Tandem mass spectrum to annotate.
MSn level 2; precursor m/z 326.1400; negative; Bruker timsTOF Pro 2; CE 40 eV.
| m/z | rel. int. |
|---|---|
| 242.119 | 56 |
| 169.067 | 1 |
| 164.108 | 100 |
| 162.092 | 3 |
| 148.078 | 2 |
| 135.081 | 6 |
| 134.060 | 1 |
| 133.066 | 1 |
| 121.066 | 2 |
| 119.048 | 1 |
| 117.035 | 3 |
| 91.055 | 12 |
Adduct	[M-H]-
Formula	C19H21NO4
Name	4-{2-[2-(furan-2-yl)-4-methylpiperidin-1-yl]-2-oxoethyl}benzoic acid
Smiles	CC1CCN(C(=O)Cc2ccc(C(=O)O)cc2)C(c2ccco2)C1
